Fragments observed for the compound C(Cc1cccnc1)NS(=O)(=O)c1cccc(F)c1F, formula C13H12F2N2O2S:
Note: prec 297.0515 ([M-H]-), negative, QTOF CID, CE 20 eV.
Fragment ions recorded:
92.051; 9 / 158.992; 11 / 166.985; 6 / 184.995; 6 / 186.073; 30 / 191.994; 15 / 277.045; 96 / 297.052; 100
